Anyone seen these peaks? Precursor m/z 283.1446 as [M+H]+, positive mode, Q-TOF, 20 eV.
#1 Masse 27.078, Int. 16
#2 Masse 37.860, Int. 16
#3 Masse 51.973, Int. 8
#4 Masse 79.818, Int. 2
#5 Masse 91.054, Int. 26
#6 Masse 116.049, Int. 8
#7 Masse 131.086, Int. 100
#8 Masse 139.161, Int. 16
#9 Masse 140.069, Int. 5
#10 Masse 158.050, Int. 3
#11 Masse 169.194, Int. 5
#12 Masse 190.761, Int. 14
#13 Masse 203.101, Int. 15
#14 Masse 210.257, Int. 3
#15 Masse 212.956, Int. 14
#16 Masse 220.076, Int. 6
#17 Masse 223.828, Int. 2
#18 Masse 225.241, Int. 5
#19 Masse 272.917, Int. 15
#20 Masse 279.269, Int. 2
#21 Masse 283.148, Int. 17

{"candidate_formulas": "C12H21F3N2S (-1.5 ppm), C17H18N2O2 (+1.8 ppm), C12H19ClN6 (+4.8 ppm), C13H24ClFO3 (-8.8 ppm), C11H23ClN2O4 (+9.5 ppm); 22 CHNOPSFCl formulas within 10 ppm", "formula": "C17H18N2O2", "fragments": "131.086 C10H11+; 91.054 C7H7+", "diagnostic_ions": "91.054 = benzyl/tropylium", "smiles": "O=C(NC1CC(c2ccccc2)C1)c1ocnc1C1CC1"}
